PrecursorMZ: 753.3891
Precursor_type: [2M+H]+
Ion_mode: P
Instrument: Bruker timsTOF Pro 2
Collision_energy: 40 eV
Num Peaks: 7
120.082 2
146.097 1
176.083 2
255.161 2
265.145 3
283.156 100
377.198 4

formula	C22H24N4O2
fragments	377.198 C22H25N4O2+; 283.156 C16H19N4O+
smiles	c1nn(C)cc1N1CCC(Nc2cccc(COc3ccccc3)c2C)C1=O
